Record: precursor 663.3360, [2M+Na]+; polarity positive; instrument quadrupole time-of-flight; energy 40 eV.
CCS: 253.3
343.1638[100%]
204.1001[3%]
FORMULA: C17H24N2O4
PRECURSOR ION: C34H48N4NaO8+
FRAGMENTS: 343.1638 C17H24N2NaO4+; 204.1001 C10H15NNaO2+
GROUPS: urea, furan
SMILES: O=C(NC1CC2CCC1O2)N(Cc1ccco1)CC1CCCO1
NAME: 1-[(furan-2-yl)methyl]-3-{7-oxabicyclo[2.2.1]heptan-2-yl}-1-[(oxolan-2-yl)methyl]urea
